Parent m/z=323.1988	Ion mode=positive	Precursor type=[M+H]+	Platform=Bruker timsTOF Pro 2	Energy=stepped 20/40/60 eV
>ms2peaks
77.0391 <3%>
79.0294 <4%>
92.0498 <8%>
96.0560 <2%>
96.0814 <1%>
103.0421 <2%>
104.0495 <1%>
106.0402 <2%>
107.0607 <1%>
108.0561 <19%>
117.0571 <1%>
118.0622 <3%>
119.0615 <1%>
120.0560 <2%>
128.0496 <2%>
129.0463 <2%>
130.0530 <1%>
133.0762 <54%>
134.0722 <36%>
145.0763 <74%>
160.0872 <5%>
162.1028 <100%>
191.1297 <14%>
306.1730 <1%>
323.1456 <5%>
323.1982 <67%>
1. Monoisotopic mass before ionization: 322.1906
2. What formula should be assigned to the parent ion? C18H23N6+
3. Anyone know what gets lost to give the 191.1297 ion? C8H8N2
4. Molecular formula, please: C18H22N6
5. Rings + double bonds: 11
6. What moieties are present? secondary amine; aniline nitrogen; benzene ring; piperidine; imidazole; pyrimidine
7. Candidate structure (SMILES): Cn1c(CNC2CCCN(c3ncccn3)C2)nc2ccccc21
